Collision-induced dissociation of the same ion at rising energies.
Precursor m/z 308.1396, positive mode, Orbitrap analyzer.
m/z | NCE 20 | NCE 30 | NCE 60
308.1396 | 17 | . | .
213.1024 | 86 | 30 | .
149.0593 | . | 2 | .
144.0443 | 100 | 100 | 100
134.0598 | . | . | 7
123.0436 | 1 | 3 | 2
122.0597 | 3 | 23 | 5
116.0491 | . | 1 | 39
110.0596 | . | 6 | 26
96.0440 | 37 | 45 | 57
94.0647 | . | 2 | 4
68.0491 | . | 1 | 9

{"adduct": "[M+H]+", "formula": "C18H17N3O2", "smiles": "O=C(c1cc2ccccn2c1)N1CCC(Oc2ccncc2)C1"}
